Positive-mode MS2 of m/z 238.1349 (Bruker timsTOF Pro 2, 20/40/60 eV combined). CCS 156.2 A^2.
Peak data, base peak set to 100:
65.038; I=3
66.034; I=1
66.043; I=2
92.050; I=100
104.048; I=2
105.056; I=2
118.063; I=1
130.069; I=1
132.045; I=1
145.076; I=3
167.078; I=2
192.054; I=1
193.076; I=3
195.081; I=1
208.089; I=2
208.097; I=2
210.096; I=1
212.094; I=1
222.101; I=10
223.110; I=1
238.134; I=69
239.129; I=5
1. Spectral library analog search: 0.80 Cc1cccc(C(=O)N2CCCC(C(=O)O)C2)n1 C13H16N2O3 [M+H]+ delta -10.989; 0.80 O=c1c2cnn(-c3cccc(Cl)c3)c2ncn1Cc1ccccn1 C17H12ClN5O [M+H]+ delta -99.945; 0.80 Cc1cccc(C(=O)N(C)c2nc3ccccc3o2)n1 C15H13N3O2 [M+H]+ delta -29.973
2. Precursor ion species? [M+H-H2O]+
3. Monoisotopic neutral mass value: 255.1372
4. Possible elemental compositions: C7H19ClFN7 (+2.9 ppm), C15H17N3O (+4.0 ppm), C9H19F2N3O3 (-4.9 ppm), C7H21N5O3S (+6.6 ppm), C10H23FNO3P (-6.9 ppm); 11 CHNOPSFCl formulas within 10 ppm
5. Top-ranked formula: C15H17N3O
6. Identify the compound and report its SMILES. O=C(Nc1ncccc1C)c1cccc(N(C)C)c1
